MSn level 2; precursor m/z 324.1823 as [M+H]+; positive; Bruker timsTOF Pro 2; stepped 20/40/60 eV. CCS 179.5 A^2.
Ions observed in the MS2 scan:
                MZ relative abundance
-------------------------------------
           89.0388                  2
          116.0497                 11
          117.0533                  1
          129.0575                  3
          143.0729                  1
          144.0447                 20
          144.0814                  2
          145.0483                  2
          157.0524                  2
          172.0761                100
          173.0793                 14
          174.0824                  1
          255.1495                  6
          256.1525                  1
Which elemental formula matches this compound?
C18H21N5O
Give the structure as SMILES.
c1ccc2c(C(=O)N3CCCC3Cn3cncn3)cn(CC)c2c1
